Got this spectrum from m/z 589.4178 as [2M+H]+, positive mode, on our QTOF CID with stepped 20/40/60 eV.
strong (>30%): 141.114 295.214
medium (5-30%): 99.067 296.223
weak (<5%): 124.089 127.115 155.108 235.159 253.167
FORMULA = C15H26N4O2
SMILES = C(C)(C)C1OCCCC1C(=O)NCc1nncn1C(C)C
